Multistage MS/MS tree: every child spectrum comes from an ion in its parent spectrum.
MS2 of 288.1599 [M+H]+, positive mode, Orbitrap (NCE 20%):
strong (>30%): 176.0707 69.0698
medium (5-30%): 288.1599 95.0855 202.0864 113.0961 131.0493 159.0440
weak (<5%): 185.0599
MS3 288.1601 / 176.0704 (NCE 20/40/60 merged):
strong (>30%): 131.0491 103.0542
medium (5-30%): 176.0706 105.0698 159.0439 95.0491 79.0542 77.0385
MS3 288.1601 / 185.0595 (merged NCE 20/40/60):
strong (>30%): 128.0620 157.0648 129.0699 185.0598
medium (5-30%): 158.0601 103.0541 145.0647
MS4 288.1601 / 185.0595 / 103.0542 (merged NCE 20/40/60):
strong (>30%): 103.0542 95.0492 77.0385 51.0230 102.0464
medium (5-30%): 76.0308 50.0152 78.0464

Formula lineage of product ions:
C17H22NO3+, minus C7H12O gives C10H10NO2+
C17H22NO3+, minus C5H13NO gives C12H9O2+, minus C4H2O2 gives C8H7+
1. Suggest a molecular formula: C17H21NO3
2. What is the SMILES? CC1CC(NC(=O)Cc2coc3ccccc23)CC(C)O1
